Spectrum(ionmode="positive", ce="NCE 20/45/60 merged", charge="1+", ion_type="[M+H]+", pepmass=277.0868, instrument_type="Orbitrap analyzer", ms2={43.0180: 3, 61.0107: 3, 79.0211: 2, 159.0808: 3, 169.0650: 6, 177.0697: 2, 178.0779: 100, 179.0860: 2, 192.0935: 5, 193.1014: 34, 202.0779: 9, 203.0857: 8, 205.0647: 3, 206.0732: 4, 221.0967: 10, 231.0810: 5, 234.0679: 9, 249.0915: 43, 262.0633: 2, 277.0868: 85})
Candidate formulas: C18H12O3 (+3.2 ppm), C8H19ClFN2O3P (-3.8 ppm), C16H14F2S (+4.0 ppm), C10H16F4O2S (-4.3 ppm); 18 CHNOPSFCl formulas within 5 ppm. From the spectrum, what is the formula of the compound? C18H12O3. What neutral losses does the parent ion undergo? CO (carbon monoxide) to 249.0915. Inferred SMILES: Cc1coc2c1C(=O)C(=O)c1c-2ccc2c(C)cccc12. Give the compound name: Tanshinone I. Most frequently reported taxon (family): Lamiaceae.
